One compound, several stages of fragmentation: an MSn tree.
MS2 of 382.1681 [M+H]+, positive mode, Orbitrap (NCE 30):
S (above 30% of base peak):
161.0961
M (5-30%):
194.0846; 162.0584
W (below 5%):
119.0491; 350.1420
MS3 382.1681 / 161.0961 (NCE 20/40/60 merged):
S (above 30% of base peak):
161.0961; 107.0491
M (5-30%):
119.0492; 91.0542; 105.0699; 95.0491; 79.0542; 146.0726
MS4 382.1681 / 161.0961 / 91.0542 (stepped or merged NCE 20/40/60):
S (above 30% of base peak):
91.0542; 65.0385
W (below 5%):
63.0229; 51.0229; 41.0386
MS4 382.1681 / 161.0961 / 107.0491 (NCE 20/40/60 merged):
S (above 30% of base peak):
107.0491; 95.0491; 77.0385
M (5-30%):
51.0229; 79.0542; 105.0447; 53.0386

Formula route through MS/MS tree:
C19H28NO5S+, minus C8H15NO4S gives C11H13O+, minus C4H6O gives C7H7+
C19H28NO5S+, minus C8H15NO4S gives C11H13O+, minus C4H6 gives C7H7O+
formula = C19H27NO5S
smiles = COCCN(C(=O)C1CC(C)(C)Oc2ccccc21)C1CCS(=O)(=O)C1
